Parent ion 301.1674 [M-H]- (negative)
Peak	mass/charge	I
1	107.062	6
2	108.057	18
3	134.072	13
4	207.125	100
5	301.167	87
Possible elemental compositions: C8H24ClFN8O (+0.4 ppm), C16H22N4O2 (+1.3 ppm), C11H25F3N4S (-1.7 ppm), C13H26ClF3N2 (+3.4 ppm), C11H22F4N4O (+5.6 ppm); 16 CHNOPSFCl formulas within 10 ppm. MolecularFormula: C16H22N4O2. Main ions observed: 207.125 C10H15N4O-; 134.072 C7H8N3-; 108.057 C5H6N3-; 107.062 C6H7N2-. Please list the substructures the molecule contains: amide, pyrimidine. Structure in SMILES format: Cc1nccc(NC2COCCC2NC(=O)C2CC=CC2)n1. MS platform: Bruker timsTOF Pro 2. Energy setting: stepped 20/40/60 eV. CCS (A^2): 176.3.
